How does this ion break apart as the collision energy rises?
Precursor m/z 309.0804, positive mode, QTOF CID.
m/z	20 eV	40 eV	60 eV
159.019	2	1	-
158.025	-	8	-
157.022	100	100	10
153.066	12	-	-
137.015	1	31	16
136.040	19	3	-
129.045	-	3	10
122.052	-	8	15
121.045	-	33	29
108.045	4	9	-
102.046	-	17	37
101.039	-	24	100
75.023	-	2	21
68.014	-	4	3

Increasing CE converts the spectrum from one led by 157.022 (C8H7ClF+) to one led by 101.039 (C8H5+).
Adduct: [M+H]+. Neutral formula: C15H14ClFN2O2. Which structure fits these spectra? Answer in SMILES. CC(NC(=O)c1conc1C1CC1)c1ccc(F)cc1Cl. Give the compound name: N-[(1S)-1-(2-chloro-4-fluorophenyl)ethyl]-3-cyclopropyl-1,2-oxazole-4-carboxamide.
